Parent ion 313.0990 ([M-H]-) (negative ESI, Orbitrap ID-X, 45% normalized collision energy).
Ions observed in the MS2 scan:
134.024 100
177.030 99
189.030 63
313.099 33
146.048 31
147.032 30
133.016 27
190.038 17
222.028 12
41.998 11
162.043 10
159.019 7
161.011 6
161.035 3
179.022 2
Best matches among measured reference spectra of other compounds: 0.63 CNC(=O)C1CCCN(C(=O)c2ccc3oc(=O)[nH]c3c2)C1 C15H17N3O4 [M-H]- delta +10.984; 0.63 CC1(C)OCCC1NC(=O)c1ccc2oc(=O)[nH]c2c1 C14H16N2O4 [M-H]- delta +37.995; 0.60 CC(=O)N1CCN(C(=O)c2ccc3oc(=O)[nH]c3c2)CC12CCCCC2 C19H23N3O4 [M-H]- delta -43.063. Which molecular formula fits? C17H15FN2O3. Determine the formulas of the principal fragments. 189.030 C9H5N2O3-, 177.030 C8H5N2O3-, 146.048 C8H6N2O-, 134.024 C7H4NO2-, 133.016 C7H3NO2-. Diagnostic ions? 41.998 = cyanate. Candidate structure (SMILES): CC(CNC(=O)c1cccc2[nH]c(=O)oc12)c1cccc(F)c1.
